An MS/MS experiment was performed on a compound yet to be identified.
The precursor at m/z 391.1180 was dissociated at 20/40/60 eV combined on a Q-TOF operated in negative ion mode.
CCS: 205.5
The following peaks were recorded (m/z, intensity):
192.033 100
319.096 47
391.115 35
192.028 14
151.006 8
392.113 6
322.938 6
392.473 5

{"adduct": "[M-H]-", "formula": "C18H21ClN4O4", "smiles": "c1(C)nc(C(=O)N(CCC(=O)O)C2CCOCC2)nn1-c1ccc(Cl)cc1"}
